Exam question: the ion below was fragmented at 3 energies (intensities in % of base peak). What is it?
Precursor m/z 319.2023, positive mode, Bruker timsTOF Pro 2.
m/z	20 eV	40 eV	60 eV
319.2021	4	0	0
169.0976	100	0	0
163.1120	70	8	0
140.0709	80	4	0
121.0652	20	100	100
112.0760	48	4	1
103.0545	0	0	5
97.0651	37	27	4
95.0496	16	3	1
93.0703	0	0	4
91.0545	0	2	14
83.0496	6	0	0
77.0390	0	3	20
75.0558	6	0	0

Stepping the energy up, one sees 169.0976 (C8H13N2O2+) lose its lead to 121.0652 (C8H9O+).
ADDUCT: [M+H]+
FRAGMENTS: 169.0976 C8H13N2O2+, 163.1120 C11H15O+, 140.0709 C7H10NO2+, 121.0652 C8H9O+, 112.0760 C6H10NO+, 97.0651 C6H9O+, 95.0496 C6H7O+, 91.0545 C7H7+
FORMULA: C18H26N2O3
SMILES: CCCOc1ccc(CNC(=O)N2CCC23CCOC3)c(C)c1
